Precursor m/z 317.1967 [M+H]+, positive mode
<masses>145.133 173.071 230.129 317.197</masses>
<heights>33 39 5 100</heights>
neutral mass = 316.1899
formula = C17H24N4O2
smiles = c1cccc2nc(C)n(CC(=O)NCCCN3CCOCC3)c12
name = 2-(2-methyl-1H-benzimidazol-1-yl)-N-[3-(4-morpholinyl)propyl]acetamide
instrument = Orbitrap ID-X
collision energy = NCE 20%
